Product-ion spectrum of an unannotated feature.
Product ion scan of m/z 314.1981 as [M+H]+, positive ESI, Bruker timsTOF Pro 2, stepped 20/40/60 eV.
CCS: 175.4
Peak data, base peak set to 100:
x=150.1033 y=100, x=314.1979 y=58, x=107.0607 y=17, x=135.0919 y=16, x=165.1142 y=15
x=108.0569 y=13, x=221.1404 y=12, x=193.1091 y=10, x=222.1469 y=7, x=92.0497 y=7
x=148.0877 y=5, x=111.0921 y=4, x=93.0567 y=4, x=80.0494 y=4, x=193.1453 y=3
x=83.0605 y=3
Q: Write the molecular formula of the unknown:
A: C17H23N5O
Q: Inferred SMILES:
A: CCN(Cc1ccccn1)C1CCCN(c2cnn(C)c2)C1=O
